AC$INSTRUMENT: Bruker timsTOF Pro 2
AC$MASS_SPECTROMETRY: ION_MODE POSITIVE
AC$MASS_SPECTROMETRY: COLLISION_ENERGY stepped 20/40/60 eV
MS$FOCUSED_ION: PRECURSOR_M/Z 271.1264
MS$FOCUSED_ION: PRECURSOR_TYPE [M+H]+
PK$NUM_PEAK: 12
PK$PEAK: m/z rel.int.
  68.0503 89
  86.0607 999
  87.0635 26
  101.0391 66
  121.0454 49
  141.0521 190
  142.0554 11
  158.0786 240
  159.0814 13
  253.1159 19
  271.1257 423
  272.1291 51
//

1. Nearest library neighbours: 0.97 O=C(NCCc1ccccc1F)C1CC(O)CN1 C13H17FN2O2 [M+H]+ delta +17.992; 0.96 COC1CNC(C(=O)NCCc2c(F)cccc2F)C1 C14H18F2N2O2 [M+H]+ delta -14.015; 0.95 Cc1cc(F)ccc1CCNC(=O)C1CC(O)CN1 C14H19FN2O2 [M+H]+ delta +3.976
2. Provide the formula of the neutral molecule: C13H16F2N2O2
3. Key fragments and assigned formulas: 158.0786 C8H10F2N+, 141.0521 C8H7F2+, 86.0607 C4H8NO+
4. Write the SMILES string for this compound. C1C(O)CNC1C(=O)NCCc1c(F)cccc1F
